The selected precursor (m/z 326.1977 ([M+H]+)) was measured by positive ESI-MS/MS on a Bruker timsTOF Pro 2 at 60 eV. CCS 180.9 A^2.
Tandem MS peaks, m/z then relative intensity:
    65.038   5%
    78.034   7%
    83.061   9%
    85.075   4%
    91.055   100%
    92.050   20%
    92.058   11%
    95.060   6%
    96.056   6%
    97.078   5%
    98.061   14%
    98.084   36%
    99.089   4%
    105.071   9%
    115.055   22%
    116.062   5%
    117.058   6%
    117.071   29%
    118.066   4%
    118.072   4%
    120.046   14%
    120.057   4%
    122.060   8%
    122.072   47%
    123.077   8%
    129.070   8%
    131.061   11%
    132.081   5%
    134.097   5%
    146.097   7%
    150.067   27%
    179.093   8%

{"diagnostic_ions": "91.055 = benzyl/tropylium", "formula": "C18H23N5O", "smiles": "c1ccc(CC2CN(C(=O)C3CCc4nncn4C3)CCN2)cc1"}
